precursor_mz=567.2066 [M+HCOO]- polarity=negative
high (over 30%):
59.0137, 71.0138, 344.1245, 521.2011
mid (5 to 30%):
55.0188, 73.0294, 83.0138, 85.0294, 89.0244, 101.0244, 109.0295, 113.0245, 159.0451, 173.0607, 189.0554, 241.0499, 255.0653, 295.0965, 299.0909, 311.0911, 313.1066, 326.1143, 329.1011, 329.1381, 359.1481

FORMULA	C26H34O11
FRAGMENTS	521.2011 C26H33O11-; 344.1245 C19H20O6-; 109.0295 C6H5O2-; 71.0138 C3H3O2-; 59.0137 C2H3O2-
NEUTRAL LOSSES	CH2O2 (formic acid from the adduct) to 521.2011
CLASS	Lignans, neolignans and related compounds / Lignan glycosides
NAME	Isolariciresinol 9'-O-glucoside
SMILES	COc1cc(C2c3cc(O)c(OC)cc3CC(CO)C2COC2OC(CO)C(O)C(O)C2O)ccc1O
REPORTED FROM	Sedum sarmentosum, Eucalyptus globulus, Myrsine seguinii and 1 more
INSTRUMENT	Orbitrap ID-X
COLLISION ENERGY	merged NCE 15/20/60
